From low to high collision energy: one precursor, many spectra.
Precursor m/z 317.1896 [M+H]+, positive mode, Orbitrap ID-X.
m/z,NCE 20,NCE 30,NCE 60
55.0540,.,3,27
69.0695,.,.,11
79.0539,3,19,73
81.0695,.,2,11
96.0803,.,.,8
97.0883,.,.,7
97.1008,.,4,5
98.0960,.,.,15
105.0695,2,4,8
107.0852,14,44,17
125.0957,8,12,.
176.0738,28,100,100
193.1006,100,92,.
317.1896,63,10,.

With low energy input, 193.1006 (C7H17N2O2S+) is the prominent product ion; with high energy input, 176.0738 (C7H14NO2S+) is.
Give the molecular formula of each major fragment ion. 193.1006 C7H17N2O2S+; 176.0738 C7H14NO2S+; 125.0957 C8H13O+; 107.0852 C8H11+; 98.0960 C6H12N+; 81.0695 C6H9+; 79.0539 C6H7+; 69.0695 C5H9+. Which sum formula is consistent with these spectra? C15H28N2O3S. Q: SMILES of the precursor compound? CS(=O)(=O)N1CCC(CNC(=O)CCC2CCCC2)CC1.
